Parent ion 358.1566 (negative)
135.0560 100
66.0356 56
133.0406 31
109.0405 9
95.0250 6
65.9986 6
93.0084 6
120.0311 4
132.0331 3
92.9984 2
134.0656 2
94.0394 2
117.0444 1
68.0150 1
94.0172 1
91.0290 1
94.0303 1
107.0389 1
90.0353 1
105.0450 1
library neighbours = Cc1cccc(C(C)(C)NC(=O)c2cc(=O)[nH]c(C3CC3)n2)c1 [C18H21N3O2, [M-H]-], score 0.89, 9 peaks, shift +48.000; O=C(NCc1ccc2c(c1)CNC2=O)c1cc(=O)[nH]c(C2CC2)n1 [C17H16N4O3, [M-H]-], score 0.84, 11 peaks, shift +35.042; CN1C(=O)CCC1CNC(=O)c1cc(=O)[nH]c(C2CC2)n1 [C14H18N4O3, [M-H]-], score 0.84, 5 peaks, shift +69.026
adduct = [M-H]-
neutral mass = 359.1634
candidate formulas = C15H26F4NO2P (+0.4 ppm), C22H21N3O2 (+1.4 ppm), C18H17N9 (+8.9 ppm); 66 CHNOPSFCl formulas within 10 ppm
formula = C22H21N3O2
precursor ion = C22H20N3O2-
fragments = 135.0560 C7H7N2O-, 133.0406 C7H5N2O-, 109.0405 C5H5N2O-, 95.0250 C4H3N2O-, 93.0084 C4HN2O-
smiles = Cc1cccc(-c2cccc(CNC(=O)c3cc(=O)[nH]c(C4CC4)n3)c2)c1
name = 2-cyclopropyl-N-({3'-methyl-[1,1'-biphenyl]-3-yl}methyl)-6-oxo-1,6-dihydropyrimidine-4-carboxamide
instrument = Bruker timsTOF Pro 2
collision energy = 60 eV
ccs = 198.8
